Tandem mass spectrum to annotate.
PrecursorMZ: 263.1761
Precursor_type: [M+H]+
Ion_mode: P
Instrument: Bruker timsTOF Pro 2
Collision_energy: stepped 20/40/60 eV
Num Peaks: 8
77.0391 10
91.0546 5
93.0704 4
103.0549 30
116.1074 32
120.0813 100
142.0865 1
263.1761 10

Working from [M+H]+: M = 263.1761 - 1.0073 = 262.1688 Da.
7 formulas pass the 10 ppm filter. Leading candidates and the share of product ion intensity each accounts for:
C8H22N8S 0.0 ppm, 3%
C12H23FN2O3 -1.7 ppm, 19%
C15H22N2O2 +2.7 ppm, 100%
C13H27O3P -3.7 ppm, 0%
C8H19FN8O +8.5 ppm, 20%
Given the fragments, C15H22N2O2 is the most plausible formula (+2.7 ppm; RDBE 6).
Working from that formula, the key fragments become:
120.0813 C8H10N+, loss of C7H13NO2; phenylalanine immonium
116.1074 C6H14NO+, loss of C9H9NO
103.0549 C8H7+, loss of C7H16N2O2
93.0704 C7H9+, loss of C8H14N2O2
91.0546 C7H7+, loss of C8H16N2O2; benzyl/tropylium
77.0391 C6H5+, loss of C9H18N2O2; phenyl
Identity: (2S)-2-amino-1-(2-ethylmorpholin-4-yl)-3-phenylpropan-1-one, C15H22N2O2, structure CCC1CN(C(=O)C(N)Cc2ccccc2)CCO1.
